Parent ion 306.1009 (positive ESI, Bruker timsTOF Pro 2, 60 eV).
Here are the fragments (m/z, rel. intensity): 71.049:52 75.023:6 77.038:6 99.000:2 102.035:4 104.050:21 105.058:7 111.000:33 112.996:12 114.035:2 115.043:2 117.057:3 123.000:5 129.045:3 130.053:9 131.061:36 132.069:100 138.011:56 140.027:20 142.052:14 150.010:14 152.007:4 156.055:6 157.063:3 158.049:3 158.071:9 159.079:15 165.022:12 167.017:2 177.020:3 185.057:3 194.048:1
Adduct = [M+H]+
Formula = C15H16ClN3O2
Smiles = O=C(CC1CCCO1)Nc1cnn(-c2ccccc2Cl)c1
